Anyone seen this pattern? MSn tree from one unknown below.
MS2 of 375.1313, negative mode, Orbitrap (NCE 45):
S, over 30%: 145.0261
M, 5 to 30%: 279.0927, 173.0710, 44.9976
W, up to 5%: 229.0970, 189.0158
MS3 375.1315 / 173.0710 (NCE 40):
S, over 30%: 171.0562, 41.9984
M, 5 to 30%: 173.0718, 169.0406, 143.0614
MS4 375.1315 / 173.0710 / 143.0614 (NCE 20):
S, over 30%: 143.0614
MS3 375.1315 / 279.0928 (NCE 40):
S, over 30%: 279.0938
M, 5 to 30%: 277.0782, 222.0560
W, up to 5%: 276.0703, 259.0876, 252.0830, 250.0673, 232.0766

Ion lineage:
C20H18F3N2O2-, minus C10H9F3O gives C10H9N2O-, minus CH2O gives C9H7N2-
{"adduct": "[M-H]-", "formula": "C20H19F3N2O2", "smiles": "CCC(=O)N1CCCc2ccc(NC(=O)c3ccccc3C(F)(F)F)cc21"}
